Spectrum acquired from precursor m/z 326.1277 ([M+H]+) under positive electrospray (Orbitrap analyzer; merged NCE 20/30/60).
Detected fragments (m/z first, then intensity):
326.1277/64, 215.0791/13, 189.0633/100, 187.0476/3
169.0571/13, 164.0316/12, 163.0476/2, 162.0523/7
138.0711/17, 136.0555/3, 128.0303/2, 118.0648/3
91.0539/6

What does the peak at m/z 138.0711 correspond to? C8H9FN+. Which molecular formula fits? C16H15F4N3. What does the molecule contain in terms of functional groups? aniline nitrogen; benzene ring; pyridine; piperazine; trifluoromethyl; aryl fluoride. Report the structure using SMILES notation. Fc1ccccc1N1CCN(c2cc(C(F)(F)F)ccn2)CC1.
